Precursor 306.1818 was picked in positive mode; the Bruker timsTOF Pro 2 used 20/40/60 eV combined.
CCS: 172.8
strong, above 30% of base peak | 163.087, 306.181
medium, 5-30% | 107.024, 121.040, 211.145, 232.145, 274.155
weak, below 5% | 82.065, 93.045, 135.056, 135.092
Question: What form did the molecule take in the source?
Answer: [M+H]+
Question: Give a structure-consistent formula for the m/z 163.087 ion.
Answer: C9H11N2O+
Question: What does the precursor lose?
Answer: C3H6O2 (C3H6O2 (methyl acetate or propionic acid)) to 232.145
Question: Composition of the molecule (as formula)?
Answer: C16H23N3O3
Question: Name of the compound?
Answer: methyl 2-(1-{7-methyl-5H,6H,7H,8H-imidazo[1,2-a]pyridine-2-carbonyl}pyrrolidin-2-yl)acetate
Question: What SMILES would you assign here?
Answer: COC(=O)CC1CCCN1C(=O)c1cn2c(n1)CC(C)CC2
